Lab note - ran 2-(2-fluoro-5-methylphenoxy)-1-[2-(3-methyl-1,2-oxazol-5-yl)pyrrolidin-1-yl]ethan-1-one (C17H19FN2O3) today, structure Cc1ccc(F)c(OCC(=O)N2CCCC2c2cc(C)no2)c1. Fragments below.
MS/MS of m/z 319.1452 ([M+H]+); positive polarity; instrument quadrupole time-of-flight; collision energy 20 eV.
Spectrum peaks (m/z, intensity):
tall (>30%): m/z 319.146 [C17H20FN2O3+], 136.076
medium (5-30%): m/z 125.084 [C7H11NO+], 165.103, 236.109 [C13H15FNO2+], 153.079
short (<5%): m/z 208.114 [C12H15FNO+], 139.056 [C8H8FO+], 124.076 [C7H10NO+], 179.082, 153.103 [C8H13N2O+], 193.098 [C10H13N2O2+], 194.105 [C10H14N2O2+], 184.077 [C9H11FNO2+]
